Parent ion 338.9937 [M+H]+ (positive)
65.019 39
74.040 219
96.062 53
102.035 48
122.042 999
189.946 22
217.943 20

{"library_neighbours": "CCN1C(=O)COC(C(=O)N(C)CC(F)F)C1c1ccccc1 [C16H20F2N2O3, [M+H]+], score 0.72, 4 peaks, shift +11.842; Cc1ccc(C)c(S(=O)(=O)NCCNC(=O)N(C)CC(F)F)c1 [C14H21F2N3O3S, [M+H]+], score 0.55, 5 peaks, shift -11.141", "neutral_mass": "337.9878", "formula": "C11H10BrF3N2O2", "groups": "amide, benzene ring, aryl fluoride, aryl bromide", "smiles": "Fc1ccc(Br)cc1NC(=O)C(=O)N(C)CC(F)F", "instrument": "Bruker timsTOF Pro 2", "collision_energy": "40 eV", "ccs": "160.4"}
